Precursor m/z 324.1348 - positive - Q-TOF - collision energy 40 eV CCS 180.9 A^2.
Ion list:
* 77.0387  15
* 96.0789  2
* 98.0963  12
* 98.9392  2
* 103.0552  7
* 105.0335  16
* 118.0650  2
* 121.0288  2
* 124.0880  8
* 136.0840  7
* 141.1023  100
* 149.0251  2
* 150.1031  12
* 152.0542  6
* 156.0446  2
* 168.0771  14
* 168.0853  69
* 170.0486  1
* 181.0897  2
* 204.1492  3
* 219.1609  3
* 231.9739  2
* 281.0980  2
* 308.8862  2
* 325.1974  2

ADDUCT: [M+H-NH3]+
NEUTRAL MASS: 340.1535
FORMULA: C18H20N4O3
RDBE: 11
GROUPS: amide; benzene ring
SMILES: c1ccccc1-n1nc(C(=O)N(CC(N)=O)C2CCCC2)ccc1=O
